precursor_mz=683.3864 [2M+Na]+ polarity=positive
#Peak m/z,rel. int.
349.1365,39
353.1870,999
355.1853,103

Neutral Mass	330.1977
Formula	C16H30N2O3S
Fragments	353.1870 C16H30N2NaO3S+
Instrument	Bruker timsTOF Pro 2
Collision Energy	40 eV
Ccs	256.8
